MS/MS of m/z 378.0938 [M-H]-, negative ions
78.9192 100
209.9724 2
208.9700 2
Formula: C16H22BrN5O
Diagnostic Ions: 78.9192 = bromide
Groups: amide, pyridine, aryl bromide
Smiles: CCC(C)(C)NC(=O)C(C)n1cc(-c2cncc(Br)c2C)nn1
Instrument: Bruker timsTOF Pro 2
Collision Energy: 60 eV
Ccs: 186.4
